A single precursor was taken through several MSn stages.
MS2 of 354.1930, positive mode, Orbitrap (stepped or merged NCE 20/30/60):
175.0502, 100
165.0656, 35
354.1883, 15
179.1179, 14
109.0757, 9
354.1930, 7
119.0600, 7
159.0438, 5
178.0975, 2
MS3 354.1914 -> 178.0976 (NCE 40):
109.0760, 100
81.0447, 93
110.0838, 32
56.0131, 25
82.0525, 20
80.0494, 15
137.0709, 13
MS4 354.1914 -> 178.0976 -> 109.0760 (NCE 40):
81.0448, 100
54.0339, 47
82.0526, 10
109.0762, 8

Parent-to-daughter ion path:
C19H24N5O2+ -(C10H12N2O)-> C9H12N3O+ -(C3H3NO)-> C6H9N2+
1. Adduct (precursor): [M+H]+
2. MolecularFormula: C19H23N5O2
3. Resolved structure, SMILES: CCn1cc(C2CCN(C(=O)c3ccc4[nH]c(=O)n(C)c4c3)CC2)cn1
